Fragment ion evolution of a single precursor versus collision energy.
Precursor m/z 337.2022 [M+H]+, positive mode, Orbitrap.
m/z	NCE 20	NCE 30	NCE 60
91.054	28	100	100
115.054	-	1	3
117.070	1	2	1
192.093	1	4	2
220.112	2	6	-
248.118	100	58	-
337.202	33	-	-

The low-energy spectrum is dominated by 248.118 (C16H14N3+), the high-energy spectrum by 91.054 (C7H7+).
Write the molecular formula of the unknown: C20H24N4O
Structural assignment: CC(C)(CO)NCc1nn(Cc2ccccc2)nc1-c1ccccc1
